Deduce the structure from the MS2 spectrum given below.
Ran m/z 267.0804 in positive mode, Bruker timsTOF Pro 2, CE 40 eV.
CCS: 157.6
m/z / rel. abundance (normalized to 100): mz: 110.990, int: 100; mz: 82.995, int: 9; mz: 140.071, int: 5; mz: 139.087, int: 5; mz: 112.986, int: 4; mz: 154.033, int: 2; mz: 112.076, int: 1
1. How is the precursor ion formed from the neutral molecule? [M+H]+
2. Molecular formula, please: C12H14N2O3S
3. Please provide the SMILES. O=C(NCCN1C(=O)CCCC1=O)c1ccsc1
4. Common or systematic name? N-[2-(2,6-dioxopiperidin-1-yl)ethyl]thiophene-3-carboxamide
